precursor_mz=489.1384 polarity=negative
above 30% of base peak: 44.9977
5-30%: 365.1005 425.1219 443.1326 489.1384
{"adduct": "[M+HCOO]-", "formula": "C24H25FO5S", "class": "Organic oxygen compounds > Organooxygen compounds > Carbohydrates and carbohydrate conjugates", "groups": "alcohol; benzene ring; thiophene; aryl fluoride", "name": "Canagliflozin", "smiles": "C1(c2ccc(C)c(Cc3ccc(-c4ccc(F)cc4)s3)c2)OC(CO)C(O)C(O)C1O", "instrument": "Orbitrap ID-X", "collision_energy": "NCE 15"}
